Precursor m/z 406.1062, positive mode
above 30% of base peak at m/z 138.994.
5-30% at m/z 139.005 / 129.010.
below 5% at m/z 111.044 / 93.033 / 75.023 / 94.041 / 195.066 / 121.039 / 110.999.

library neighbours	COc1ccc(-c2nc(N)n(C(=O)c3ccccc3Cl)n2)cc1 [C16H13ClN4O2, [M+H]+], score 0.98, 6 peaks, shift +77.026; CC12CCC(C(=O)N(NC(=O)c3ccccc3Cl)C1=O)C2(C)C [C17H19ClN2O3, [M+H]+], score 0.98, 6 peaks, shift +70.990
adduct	[M+H]+
candidate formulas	C21H16ClN5O2 (-0.8 ppm), C16H13F2N7O4 (-1.9 ppm), C19H15N7O2S (-4.6 ppm), C19H21ClN3O3P (-4.9 ppm); 89 CHNOPSFCl formulas within 5 ppm
formula	C21H16ClN5O2
fragments	138.994 C7H4ClO+
groups	amide, methoxy, nitrile, benzene ring, aryl chloride
name	2-chloro-N-[3-cyano-1-(2-methoxyethyl)-1H-pyrrolo[2,3-b]quinoxalin-2-yl]benzamide
smiles	COCCn1c(NC(=O)c2ccccc2Cl)c(C#N)c2nc3ccccc3nc21
instrument	Orbitrap ID-X
collision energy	60% (normalized)
